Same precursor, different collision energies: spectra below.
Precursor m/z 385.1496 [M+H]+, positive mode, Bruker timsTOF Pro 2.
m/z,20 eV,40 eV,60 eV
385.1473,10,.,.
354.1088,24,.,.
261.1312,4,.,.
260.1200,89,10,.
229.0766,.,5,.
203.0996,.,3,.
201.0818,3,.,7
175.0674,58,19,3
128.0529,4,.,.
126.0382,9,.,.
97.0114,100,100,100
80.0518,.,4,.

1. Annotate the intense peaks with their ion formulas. 354.1088 C19H17FN3OS+; 260.1200 C14H15FN3O+; 175.0674 C10H8FN2+
2. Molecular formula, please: C20H21FN4OS
3. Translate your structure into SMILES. CN1C(=O)CC(CNCc2ccsc2)C1c1cnn(-c2ccc(F)cc2)c1
